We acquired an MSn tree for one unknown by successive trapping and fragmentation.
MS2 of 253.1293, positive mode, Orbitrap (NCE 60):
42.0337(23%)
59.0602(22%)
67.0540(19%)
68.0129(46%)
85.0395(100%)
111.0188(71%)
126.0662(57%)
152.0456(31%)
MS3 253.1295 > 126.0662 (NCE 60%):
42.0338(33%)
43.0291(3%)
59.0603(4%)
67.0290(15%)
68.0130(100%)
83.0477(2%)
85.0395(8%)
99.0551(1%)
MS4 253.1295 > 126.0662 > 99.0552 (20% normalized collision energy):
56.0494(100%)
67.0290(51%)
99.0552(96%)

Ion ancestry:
C11H17N4O3+ -(C6H9NO2)-> C5H8N3O+ -(CHN)-> C4H7N2O+
Question: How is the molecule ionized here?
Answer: [M+H]+
Question: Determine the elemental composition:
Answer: C11H16N4O3
Question: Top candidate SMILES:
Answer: COc1cc(NC(=O)NCC2CCCO2)ncn1
